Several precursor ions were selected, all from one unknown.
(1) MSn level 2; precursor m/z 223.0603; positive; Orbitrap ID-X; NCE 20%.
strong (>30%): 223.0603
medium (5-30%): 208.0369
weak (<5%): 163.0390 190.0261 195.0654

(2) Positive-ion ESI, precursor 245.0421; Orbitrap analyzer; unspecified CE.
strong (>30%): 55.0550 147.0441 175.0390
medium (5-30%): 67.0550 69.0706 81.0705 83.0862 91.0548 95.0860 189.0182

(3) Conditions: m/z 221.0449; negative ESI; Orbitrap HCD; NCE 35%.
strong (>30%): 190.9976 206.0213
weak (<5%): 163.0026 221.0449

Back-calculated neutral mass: 222.0530 from 223.0603 as [M+H]+; 222.0529 from 245.0421 as [M+Na]+; 222.0522 from 221.0449 as [M-H]-.
Provide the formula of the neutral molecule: C11H10O5. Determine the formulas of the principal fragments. from the [M+Na]+ precursor, 189.0182 C10H5O4+; 175.0390 C10H7O3+; 147.0441 C9H7O2+. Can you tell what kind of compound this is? Hydroxycoumarins. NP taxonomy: Shikimates and Phenylpropanoids; Coumarins. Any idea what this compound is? Isofraxidin. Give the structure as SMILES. COc1cc2ccc(=O)oc2c(OC)c1O. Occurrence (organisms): Eleutherococcus senticosus, Artemisia minor, Artemisia annua, among others.
